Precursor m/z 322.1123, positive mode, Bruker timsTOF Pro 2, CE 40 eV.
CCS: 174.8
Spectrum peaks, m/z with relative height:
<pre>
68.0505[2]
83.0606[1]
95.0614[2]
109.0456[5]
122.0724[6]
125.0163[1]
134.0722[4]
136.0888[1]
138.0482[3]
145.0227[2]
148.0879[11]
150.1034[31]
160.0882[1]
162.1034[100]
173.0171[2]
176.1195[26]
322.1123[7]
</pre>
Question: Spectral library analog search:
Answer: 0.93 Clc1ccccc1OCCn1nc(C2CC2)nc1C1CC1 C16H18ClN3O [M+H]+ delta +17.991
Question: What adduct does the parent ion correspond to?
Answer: [M+H]+
Question: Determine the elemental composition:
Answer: C16H17ClFN3O
Question: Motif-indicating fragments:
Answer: 109.0456 = fluorobenzyl
Question: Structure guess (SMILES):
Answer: c1(C2CC2)nc(C2CC2)n(CCOc2ccc(Cl)c(F)c2)n1
